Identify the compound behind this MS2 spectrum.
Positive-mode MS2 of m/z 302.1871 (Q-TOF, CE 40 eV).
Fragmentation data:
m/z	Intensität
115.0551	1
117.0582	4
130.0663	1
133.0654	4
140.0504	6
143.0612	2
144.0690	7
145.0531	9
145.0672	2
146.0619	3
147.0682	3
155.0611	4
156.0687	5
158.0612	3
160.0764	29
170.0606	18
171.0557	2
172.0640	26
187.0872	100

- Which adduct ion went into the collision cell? [M+H]+
- What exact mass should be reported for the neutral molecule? 301.1790
- Which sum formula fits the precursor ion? C17H24N3O2+
- Top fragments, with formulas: 187.0872 C11H11N2O+; 172.0640 C10H8N2O+; 170.0606 C11H8NO+; 158.0612 C10H8NO+; 156.0687 C10H8N2+; 155.0611 C10H7N2+; 144.0690 C9H8N2+; 140.0504 C10H6N+
- Based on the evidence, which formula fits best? C17H23N3O2
- What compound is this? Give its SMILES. COc1ccc(-c2n[nH]cc2CNCC2CCCOC2)cc1
